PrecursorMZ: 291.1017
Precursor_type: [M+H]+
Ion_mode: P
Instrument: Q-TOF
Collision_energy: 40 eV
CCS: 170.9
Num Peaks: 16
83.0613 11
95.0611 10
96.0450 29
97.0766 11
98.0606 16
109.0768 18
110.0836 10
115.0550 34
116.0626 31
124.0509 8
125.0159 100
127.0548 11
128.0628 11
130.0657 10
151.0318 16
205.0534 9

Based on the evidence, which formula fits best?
C14H15ClN4O
Give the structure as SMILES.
Cc1c(C(=O)N2CC(c3cccc(Cl)c3)C2)nnn1C
